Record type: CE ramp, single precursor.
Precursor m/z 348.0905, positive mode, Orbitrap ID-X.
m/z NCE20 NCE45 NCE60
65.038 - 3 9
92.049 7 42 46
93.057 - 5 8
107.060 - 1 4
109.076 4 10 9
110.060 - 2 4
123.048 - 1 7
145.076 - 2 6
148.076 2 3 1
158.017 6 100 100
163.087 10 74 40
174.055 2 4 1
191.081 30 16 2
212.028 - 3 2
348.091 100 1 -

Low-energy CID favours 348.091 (C17H16ClFN3O2+), whereas high-energy CID favours 158.017 (C7H6ClFN+).
Q: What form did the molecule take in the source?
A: [M+H]+
Q: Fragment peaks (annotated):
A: 191.081 C10H11N2O2+; 163.087 C9H11N2O+; 158.017 C7H6ClFN+; 92.049 C6H6N+
Q: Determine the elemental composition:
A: C17H15ClFN3O2
Q: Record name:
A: EiM08-09420
Q: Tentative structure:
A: O=C(NCc1cccnc1)C1CC(=O)N(c2ccc(Cl)c(F)c2)C1
